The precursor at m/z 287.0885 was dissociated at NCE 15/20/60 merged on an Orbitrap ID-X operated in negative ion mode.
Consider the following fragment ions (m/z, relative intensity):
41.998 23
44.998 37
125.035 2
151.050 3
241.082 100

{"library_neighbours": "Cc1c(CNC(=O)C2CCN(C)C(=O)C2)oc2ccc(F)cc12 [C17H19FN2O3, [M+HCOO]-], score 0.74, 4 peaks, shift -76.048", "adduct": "[M+HCOO]-", "formula": "C10H14N2O5", "class": "Pyrimidine 2-deoxyribonucleosides", "groups": "alcohol, pyrimidine", "smiles": "O=c1[nH]c(=O)c(C)cn1C1CC(O)C(CO)O1", "name": "Telbivudine", "reported_from": "Streptomyces piomogenus, Homo sapiens, Fritillaria thunbergii and 2 more"}
